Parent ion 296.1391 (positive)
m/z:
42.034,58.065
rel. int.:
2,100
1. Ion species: [M+H]+
2. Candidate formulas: C17H17N3O2 (-0.9 ppm), C14H21ClF3N (+1.2 ppm), C8H19FN7O2P (-1.2 ppm), C10H17N9S (-3.2 ppm); 13 CHNOPSFCl formulas within 5 ppm
3. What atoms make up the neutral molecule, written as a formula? C17H17N3O2
4. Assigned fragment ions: 58.065 C3H8N+
5. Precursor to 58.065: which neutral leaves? C14H10N2O2
6. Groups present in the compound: amide, tertiary amine, benzene ring, pyridine
7. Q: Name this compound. PJ34
8. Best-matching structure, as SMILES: CN(C)CC(=O)Nc1ccc2[nH]c(=O)c3ccccc3c2c1
9. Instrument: Orbitrap ID-X
10. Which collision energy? NCE 60
